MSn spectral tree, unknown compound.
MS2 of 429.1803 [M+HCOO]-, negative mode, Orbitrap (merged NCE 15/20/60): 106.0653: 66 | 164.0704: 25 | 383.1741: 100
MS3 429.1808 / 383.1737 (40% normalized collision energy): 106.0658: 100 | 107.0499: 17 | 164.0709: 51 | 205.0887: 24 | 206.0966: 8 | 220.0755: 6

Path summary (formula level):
C26H25N2O4-, minus CH2O2 gives C25H23N2O2-
1. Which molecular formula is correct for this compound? C25H24N2O2
2. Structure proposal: Cc1ccc(OCC(=O)NCC(c2ccccc2)c2c[nH]c3ccccc23)cc1
